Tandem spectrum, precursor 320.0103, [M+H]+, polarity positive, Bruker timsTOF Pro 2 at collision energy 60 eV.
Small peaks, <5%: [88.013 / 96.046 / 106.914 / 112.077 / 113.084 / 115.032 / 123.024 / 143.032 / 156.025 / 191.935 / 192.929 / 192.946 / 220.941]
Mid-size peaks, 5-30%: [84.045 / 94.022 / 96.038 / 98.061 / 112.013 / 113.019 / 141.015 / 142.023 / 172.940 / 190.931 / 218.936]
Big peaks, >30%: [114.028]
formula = C12H12BrF2NO2
smiles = C1CC1CNC(=O)COc1c(F)cc(F)cc1Br
name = 2-(2-bromo-4,6-difluorophenoxy)-N-(cyclopropylmethyl)acetamide
